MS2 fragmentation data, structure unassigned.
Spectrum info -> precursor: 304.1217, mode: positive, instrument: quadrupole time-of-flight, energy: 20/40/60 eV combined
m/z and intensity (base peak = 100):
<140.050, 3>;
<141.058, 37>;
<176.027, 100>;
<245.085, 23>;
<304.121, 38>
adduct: [M+H]+
formula: C16H18ClN3O
rdbe: 9
groups: amide, tertiary amine, benzene ring, pyridine, pyrrolidine, aryl chloride
smiles: CNC(=O)C1CCCN1Cc1ccc(Cl)c2cccnc12
